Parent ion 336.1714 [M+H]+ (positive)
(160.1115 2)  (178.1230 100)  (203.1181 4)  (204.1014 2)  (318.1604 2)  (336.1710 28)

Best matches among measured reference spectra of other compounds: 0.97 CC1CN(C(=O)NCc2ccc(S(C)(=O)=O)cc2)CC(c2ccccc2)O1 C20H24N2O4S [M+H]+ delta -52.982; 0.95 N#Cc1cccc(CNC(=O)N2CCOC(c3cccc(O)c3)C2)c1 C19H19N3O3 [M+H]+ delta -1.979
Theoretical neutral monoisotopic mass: 335.1634
MolecularFormula: C20H21N3O2
What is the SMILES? CC1(c2ccccc2)CN(C(=O)NCc2cccc(C#N)c2)CCO1
Which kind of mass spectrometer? Bruker timsTOF Pro 2
Energy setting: 20 eV
Collision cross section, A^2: 177.2
